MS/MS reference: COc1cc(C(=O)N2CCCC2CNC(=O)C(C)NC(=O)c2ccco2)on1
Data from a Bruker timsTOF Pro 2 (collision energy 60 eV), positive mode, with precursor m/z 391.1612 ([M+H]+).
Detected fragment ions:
70.030  4 (C3H4NO+) / 84.081  3 (C5H10N+) / 95.013  100 (C5H3O2+) / 98.024  6 (C4H4NO2+) / 126.019  38 (C5H4NO3+) / 138.055  4 (C7H8NO2+) / 209.092  13 (C10H13N2O3+)
CCS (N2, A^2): 196.2
